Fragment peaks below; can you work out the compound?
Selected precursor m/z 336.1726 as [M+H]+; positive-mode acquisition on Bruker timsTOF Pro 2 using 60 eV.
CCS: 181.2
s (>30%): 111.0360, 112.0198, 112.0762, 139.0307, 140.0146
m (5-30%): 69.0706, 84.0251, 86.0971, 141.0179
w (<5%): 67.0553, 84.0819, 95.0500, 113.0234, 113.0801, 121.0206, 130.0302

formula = C17H22FN3O3
smiles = O=C(NC1CCC(C(=O)N2CCCCC2)C1)c1cc(F)cnc1O
